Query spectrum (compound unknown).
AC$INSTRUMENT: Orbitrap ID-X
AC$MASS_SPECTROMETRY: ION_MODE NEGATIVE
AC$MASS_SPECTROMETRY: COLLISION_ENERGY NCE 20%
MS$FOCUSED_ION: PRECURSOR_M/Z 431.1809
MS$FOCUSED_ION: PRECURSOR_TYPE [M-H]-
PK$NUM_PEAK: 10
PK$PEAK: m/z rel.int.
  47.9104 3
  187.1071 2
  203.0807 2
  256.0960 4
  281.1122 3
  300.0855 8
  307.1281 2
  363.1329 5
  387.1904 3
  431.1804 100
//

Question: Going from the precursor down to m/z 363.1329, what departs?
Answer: CH8O3
Question: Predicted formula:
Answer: C22H28N2O7
Question: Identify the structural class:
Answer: Carboxylic acids and derivatives
Question: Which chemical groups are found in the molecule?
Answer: carboxylic acid; amide; phenol; benzene ring
Question: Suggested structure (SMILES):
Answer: Cc1c(CCC(=O)NCC(=O)NC(CC(C)C)C(=O)O)c(=O)oc2c(C)c(O)ccc12
Question: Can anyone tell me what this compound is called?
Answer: EiM07-28458
